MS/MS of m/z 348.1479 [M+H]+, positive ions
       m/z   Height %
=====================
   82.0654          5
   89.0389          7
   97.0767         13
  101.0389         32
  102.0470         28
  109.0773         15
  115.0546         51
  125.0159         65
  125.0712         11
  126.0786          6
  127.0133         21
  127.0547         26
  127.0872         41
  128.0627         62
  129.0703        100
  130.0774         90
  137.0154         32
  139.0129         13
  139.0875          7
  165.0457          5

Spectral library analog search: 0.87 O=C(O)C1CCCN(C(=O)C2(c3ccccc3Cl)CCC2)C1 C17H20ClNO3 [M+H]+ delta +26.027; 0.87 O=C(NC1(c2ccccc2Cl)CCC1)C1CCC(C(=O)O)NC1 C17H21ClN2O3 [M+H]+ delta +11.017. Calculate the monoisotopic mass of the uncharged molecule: 347.1401. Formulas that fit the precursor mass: C11H22ClN9S (-0.3 ppm), C18H22ClN3O2 (+1.6 ppm), C17H27Cl2NO2 (-3.6 ppm), C12H27Cl2N3O4 (+8.0 ppm); 64 CHNOPSFCl formulas within 10 ppm. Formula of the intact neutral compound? C18H22ClN3O2. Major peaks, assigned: 130.0774 C10H10+, 129.0703 C10H9+, 128.0627 C10H8+, 125.0159 C7H6Cl+, 115.0546 C9H7+. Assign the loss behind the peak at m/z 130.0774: C8H13ClN3O2. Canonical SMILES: Cc1nn(C)c(C)c1OCC(=O)NCC1(c2ccccc2Cl)CC1. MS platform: Bruker timsTOF Pro 2. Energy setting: 60 eV. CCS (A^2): 180.7.
